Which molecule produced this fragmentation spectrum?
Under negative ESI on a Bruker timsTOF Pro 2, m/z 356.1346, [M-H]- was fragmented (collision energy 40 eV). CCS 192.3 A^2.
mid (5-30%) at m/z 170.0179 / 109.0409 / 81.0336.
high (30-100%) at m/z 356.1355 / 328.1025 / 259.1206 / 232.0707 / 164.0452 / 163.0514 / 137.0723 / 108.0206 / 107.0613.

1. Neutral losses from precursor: C2H4 (ethylene) to 328.1025
2. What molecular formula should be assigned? C15H18F3N5O2
3. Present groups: amide, imidazole, pyrazole, trifluoromethyl
4. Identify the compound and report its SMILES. CCn1ccnc1C1OCCC1C(=O)Nc1cnn(CC(F)(F)F)c1
5. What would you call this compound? (2R,3R)-2-(1-ethyl-1H-imidazol-2-yl)-N-[1-(2,2,2-trifluoroethyl)-1H-pyrazol-4-yl]oxolane-3-carboxamide
